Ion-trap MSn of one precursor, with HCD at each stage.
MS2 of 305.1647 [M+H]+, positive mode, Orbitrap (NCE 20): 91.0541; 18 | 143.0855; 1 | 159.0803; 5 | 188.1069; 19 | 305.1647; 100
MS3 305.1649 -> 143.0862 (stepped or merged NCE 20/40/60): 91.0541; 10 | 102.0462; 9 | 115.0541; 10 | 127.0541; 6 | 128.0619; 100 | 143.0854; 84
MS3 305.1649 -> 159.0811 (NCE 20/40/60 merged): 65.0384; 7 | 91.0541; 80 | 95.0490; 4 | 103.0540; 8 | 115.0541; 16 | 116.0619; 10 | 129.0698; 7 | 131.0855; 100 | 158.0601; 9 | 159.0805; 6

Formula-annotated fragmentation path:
C20H21N2O+ -(C9H10N2O)-> C11H11+
C20H21N2O+ -(C9H10N2)-> C11H11O+
Formula	C20H20N2O
Smiles	N#CC1OC2(CCN(Cc3ccccc3)CC2)c2ccccc21
